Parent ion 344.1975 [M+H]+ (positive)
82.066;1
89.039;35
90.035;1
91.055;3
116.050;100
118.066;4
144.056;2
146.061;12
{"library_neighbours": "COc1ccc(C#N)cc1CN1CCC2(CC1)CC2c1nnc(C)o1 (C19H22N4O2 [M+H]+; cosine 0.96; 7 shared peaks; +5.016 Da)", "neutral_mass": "343.1896", "formula": "C19H25N3O3", "fragments": "146.061 C9H8NO+, 118.066 C8H8N+, 116.050 C8H6N+, 89.039 C7H5+", "diagnostic_ions": "91.055 = benzyl/tropylium", "groups": "amide, alcohol, methoxy, tertiary amine, nitrile, benzene ring, piperidine", "smiles": "COc1ccc(C#N)cc1CN1CCC(C(O)C(=O)NC2CC2)CC1", "instrument": "Bruker timsTOF Pro 2", "collision_energy": "60 eV", "ccs": "182.8"}
